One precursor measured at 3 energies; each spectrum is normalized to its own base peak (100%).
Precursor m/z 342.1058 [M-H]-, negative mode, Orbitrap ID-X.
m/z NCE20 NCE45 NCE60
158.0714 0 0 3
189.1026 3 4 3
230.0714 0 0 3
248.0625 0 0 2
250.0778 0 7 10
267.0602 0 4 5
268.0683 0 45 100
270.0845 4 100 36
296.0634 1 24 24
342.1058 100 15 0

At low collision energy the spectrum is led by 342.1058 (C18H14F2N3O2-); at high energy, 268.0683 (C15H8F2N3-) takes over.
Peak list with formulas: 296.0634 C16H8F2N3O-, 270.0845 C15H10F2N3-, 268.0683 C15H8F2N3-
Identify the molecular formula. C18H15F2N3O2
2D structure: CCOC(=O)c1cnc2nc(C)ccc2c1Nc1ccc(F)c(F)c1
